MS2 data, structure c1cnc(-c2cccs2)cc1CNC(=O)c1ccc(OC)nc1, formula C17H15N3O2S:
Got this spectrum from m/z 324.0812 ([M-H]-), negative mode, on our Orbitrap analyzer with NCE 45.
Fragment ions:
ProductMz | int | Annotation
---: | ---: | ---:
41.9983 | 0.03 | CNO-
50.0033 | 0.05 | 
76.0190 | 0.34 | C5H2N-
93.0220 | 0.04 | C5H3NO-
94.0297 | 0.53 | C5H4NO-
108.0453 | 0.04 | C6H6NO-
121.0170 | 0.06 | C6H3NO2-
160.0228 | 1.00 | C9H6NS-
215.0291 | 0.31 | C11H7N2OS-
324.0819 | 0.06 | C17H14N3O2S-
